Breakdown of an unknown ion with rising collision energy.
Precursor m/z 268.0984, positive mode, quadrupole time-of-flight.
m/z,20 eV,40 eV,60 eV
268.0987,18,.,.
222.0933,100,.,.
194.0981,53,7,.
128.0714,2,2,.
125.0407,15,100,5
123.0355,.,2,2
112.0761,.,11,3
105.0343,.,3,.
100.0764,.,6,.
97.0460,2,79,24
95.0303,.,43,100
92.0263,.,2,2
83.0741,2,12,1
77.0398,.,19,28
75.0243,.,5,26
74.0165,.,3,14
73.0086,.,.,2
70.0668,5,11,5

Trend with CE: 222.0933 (C12H13FNO2+) dominant early, 95.0303 (C6H4F+) dominant late.
Which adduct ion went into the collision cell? [M+H]+. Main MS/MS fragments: 222.0933 C12H13FNO2+, 194.0981 C11H13FNO+, 125.0407 C7H6FO+, 112.0761 C6H10NO+, 97.0460 C6H6F+, 95.0303 C6H4F+, 83.0741 C5H9N+, 70.0668 C4H8N+. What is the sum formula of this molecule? C13H14FNO4. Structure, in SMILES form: O=C(O)C1CCCN1C(=O)COc1ccccc1F.
